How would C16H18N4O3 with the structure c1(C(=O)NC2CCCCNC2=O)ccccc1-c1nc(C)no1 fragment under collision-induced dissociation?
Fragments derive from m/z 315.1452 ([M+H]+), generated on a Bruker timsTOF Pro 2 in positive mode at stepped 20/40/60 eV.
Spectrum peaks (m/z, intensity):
187.051:100 130.031:39 102.035:16 315.147:10 90.035:9 131.062:4 297.135:3
